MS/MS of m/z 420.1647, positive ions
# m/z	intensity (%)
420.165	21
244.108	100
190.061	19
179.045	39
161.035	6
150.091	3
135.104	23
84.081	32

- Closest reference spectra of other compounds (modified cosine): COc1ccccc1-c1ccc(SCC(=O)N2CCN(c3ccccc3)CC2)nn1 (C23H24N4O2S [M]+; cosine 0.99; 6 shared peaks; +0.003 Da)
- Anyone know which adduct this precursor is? [M+H]+
- What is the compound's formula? C20H20F3N5O2
- Major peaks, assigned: 244.108 C13H14N3O2+; 190.061 C9H8N3O2+; 84.081 C5H10N+
- SMILES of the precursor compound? CN(c1ncccc1C(F)(F)F)C1CCCN(C(=O)c2cc(-c3ccco3)[nH]n2)C1
- MS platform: Orbitrap ID-X
- Which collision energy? NCE 30%
